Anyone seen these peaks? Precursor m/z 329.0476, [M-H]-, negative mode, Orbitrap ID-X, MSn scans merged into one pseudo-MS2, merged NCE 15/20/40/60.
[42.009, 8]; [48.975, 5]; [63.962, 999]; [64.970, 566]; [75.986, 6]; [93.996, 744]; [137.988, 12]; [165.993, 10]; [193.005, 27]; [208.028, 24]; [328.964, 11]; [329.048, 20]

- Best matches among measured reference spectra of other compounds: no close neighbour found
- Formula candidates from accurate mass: C12H15ClN4O3S (-1.4 ppm), C6H15F4N4O3PS (+3.1 ppm), C20H11ClN2O (-3.4 ppm), C11H12F2N6S2 (+4.8 ppm); 54 CHNOPSFCl formulas within 5 ppm
- Neutral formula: C12H15ClN4O3S
- Write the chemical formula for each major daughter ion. 93.996 CH4NO2S-; 64.970 HO2S-; 63.962 O2S-
- What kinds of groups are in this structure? methoxy; sulfonamide; benzene ring; aryl chloride
- Candidate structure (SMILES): CNS(=O)(=O)CCn1cc(-c2ccc(OC)cc2Cl)nn1
